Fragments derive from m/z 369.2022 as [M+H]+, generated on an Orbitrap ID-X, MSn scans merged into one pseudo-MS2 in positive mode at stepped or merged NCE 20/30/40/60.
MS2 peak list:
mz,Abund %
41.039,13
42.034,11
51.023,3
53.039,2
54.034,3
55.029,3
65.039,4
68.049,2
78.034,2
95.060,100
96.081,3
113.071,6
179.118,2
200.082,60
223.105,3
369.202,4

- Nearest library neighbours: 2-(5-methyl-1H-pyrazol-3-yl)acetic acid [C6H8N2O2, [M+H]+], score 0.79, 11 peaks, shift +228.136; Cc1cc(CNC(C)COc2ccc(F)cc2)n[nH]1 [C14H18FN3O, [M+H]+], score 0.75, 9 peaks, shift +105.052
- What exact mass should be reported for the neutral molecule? 368.1961
- Empirical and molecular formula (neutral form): C19H24N6O2
- Structural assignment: c1nc(-n2nc(C)cc2C)ccc1C(=O)N1CCC(N2CCNC2=O)CC1
